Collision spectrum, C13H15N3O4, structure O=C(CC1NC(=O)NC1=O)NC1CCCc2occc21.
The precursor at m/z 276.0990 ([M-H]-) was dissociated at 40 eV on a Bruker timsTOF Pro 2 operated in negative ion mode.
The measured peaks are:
96.010 (100%) / 113.034 (23%) / 119.050 (6%) / 98.024 (5%) / 67.030 (5%) / 98.013 (4%) / 77.041 (3%) / 191.079 (3%) / 81.035 (2%) / 234.100 (2%)
Ion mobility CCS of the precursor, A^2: 165.9
